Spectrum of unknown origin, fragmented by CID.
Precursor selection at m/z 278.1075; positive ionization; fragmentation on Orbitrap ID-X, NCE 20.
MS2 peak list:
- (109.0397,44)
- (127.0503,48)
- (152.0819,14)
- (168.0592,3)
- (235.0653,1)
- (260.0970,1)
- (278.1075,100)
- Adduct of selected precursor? [M+H]+
- Which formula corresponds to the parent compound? C12H15N5OS
- Give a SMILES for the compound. Cn1ccc(C(=O)N2CCN(c3nccs3)CC2)n1
